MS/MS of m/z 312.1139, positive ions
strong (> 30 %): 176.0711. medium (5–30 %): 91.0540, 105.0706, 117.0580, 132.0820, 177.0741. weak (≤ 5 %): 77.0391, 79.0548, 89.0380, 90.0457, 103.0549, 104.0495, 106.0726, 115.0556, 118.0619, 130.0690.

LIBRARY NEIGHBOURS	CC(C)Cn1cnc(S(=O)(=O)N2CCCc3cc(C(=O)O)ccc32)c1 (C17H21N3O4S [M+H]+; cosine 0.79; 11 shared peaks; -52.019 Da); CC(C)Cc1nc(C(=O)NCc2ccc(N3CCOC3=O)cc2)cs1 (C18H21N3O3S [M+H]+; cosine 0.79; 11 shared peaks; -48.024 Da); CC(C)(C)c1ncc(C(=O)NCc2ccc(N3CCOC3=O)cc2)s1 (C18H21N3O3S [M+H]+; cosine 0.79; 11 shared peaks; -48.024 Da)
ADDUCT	[M+H]+
NEUTRAL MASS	311.1070
FORMULA	C17H14FN3O2
SMILES	c1(N2CCOC2=O)cccc(CNc2cccc(F)c2C#N)c1
INSTRUMENT	Bruker timsTOF Pro 2
COLLISION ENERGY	20/40/60 eV combined
CCS	164.3
